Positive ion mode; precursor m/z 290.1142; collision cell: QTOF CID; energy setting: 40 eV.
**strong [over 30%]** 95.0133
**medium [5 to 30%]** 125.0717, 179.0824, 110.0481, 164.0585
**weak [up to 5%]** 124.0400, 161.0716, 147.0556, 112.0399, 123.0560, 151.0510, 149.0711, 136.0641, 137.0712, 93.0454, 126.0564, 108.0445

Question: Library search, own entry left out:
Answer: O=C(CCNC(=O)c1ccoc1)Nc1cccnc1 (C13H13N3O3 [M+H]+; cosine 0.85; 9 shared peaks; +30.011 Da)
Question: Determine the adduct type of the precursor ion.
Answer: [M+H]+
Question: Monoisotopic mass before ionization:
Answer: 289.1063
Question: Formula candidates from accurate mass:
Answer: C14H15N3O4 (+2.3 ppm), C9H15F4N3O3 (+6.8 ppm), C14H15F4NO (-7.1 ppm), C9H21F2N3OS2 (-8.6 ppm); 33 CHNOPSFCl formulas within 10 ppm
Question: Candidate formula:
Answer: C14H15N3O4
Question: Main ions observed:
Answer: 179.0824 C9H11N2O2+, 164.0585 C8H8N2O2+, 125.0717 C6H9N2O+, 110.0481 C5H6N2O+, 95.0133 C5H3O2+
Question: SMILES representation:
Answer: COc1ccc(NC(=O)CCNC(=O)c2ccoc2)cn1
